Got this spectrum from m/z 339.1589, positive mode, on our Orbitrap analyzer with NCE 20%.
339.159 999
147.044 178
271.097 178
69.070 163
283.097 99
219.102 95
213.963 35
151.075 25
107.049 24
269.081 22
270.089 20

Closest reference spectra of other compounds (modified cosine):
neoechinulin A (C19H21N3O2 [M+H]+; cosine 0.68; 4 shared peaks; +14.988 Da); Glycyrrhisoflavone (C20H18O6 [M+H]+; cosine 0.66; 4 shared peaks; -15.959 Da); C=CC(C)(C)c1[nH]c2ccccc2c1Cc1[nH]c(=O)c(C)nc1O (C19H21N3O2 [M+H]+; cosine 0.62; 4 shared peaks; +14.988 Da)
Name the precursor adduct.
[M+H]+
Formula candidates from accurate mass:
C13H23F5O4 (-0.1 ppm), C21H22O4 (-0.5 ppm), C14H19F5N4 (-4.0 ppm); 28 CHNOPSFCl formulas within 5 ppm
Elemental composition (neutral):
C21H22O4
Annotate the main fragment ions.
283.097 C17H15O4+, 271.097 C16H15O4+, 219.102 C13H15O3+, 147.044 C9H7O2+, 69.070 C5H9+
Notable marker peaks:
107.049 = hydroxybenzyl; 69.070 = prenyl cation
What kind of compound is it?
Phenylpropanoids and polyketides > Flavonoids > Flavans
Natural-product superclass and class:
Shikimates and Phenylpropanoids / Flavonoids
Propose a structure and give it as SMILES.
COc1cc2c(cc1CC=C(C)C)C(=O)CC(c1ccc(O)cc1)O2
Can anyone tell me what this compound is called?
Bavachinin
